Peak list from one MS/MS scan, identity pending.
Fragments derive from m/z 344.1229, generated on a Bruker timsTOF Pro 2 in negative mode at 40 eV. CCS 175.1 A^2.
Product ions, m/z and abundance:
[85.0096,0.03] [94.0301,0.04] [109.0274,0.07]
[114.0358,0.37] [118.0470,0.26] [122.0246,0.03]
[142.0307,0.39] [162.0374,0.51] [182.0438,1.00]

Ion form [M-H]-; neutral M computed as 344.1229 + 1.0073 = 345.1302.
Mass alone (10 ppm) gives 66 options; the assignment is C15H18F3N3O3, error +0.4 ppm, RDBE 7.
Taking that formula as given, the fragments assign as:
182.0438 C6H7F3NO2-, loss of C9H10N2O
162.0374 C6H6F2NO2-, loss of C9H11FN2O
142.0307 C6H5FNO2-, loss of C9H12F2N2O
122.0246 C6H4NO2-, loss of C9H13F3N2O
118.0470 C5H6F2N-, loss of C10H11FN2O3
109.0274 C4H4F3-, loss of C11H13N3O3
94.0301 C5H4NO-, loss of C10H13F3N2O2
Product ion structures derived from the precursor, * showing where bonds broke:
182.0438 *N1CC(C(=O)O)C(C(F)(F)F)C1
Taken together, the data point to Cc1cc(C)c(CNC(=O)N2CC(C(=O)O)C(C(F)(F)F)C2)cn1 (C15H18F3N3O3).
